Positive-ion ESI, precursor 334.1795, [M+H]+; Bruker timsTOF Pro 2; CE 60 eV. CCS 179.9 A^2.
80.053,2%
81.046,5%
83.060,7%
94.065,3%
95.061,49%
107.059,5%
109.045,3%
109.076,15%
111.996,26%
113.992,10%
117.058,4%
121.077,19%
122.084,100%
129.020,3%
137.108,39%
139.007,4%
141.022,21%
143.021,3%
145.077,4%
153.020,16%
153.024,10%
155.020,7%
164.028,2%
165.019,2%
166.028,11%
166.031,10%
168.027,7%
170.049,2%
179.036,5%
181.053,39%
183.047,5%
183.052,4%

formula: C17H24ClN5
fragments: 181.053 C9H10ClN2+; 141.022 C6H6ClN2+; 137.108 C8H13N2+; 122.084 C7H10N2+; 121.077 C7H9N2+; 111.996 C5H3ClN+; 109.076 C6H9N2+; 95.061 C5H7N2+
smiles: CC(C)(C)c1n[nH]cc1CNC1CCN(c2ncccc2Cl)C1
